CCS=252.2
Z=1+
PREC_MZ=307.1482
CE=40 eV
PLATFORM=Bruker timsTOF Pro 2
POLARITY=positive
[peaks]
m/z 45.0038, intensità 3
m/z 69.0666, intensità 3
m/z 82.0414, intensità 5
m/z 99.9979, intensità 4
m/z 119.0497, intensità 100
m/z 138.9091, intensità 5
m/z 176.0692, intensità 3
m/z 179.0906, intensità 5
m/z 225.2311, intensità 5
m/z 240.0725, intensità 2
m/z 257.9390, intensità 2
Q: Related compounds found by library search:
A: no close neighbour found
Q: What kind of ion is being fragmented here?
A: [M+H]+
Q: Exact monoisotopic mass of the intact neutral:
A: 306.1402
Q: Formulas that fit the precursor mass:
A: C9H22N8S2 (+0.1 ppm), C16H22N2O2S (+2.4 ppm), C13H20F6O (-3.0 ppm), C14H27O3PS (-3.0 ppm), C14H24FO4P (+4.2 ppm); 32 CHNOPSFCl formulas within 10 ppm
Q: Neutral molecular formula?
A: C16H22N2O2S
Q: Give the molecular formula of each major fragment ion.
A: 119.0497 C8H7O+, 99.9979 C4H4OS+, 82.0414 C5H6O+
Q: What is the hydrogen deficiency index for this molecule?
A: 7
Q: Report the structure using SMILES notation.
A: Cc1ccc(C(=O)N2CSCC2C(=O)NC(C)(C)C)cc1
